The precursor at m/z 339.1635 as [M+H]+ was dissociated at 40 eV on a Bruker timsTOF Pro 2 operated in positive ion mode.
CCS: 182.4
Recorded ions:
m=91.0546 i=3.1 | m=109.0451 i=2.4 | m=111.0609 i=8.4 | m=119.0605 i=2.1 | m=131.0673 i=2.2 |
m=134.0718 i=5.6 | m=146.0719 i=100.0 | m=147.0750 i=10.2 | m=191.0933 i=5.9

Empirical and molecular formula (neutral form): C16H20F2N4O2. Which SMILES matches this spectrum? c1ccnc2c1c(C)nn2CC(=O)NCC1(O)CCC(F)(F)CC1.
